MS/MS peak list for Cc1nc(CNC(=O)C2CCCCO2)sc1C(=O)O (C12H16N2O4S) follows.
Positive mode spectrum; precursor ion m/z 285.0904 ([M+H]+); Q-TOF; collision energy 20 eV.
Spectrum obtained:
67.055:2 85.066:66 156.012:17 173.038:41 267.081:2 285.091:100
